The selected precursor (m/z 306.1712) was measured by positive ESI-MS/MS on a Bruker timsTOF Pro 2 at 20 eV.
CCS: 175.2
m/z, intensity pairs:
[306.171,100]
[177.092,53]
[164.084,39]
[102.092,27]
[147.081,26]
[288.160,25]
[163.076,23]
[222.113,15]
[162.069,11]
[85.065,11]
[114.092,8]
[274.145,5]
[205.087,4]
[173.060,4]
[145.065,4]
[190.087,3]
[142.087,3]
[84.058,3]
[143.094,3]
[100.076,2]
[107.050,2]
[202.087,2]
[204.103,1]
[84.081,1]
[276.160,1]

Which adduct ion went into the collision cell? [M+H]+. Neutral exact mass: 305.1627. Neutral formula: C17H23NO4. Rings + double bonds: 7. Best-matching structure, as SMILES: CC=Cc1ccc(OCC(=O)NCC2CCCO2)c(OC)c1. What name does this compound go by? 2-[2-methoxy-4-(prop-1-en-1-yl)phenoxy]-N-[(oxolan-2-yl)methyl]acetamide.
